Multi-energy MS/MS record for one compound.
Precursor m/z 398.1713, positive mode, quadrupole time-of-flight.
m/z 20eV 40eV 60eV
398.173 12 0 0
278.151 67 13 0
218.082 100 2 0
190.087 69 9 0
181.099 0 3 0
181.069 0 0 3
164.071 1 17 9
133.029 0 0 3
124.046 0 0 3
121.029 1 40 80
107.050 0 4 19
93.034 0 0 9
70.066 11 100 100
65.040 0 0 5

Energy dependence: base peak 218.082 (C12H12NO3+) at low CE -> 70.066 (C4H8N+) at high CE.
1. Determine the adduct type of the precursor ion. [M+H]+
2. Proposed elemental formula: C21H23N3O5
3. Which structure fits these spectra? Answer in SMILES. NC(=O)COc1cccc(CNC(=O)C2CCCN2C(=O)c2ccccc2O)c1
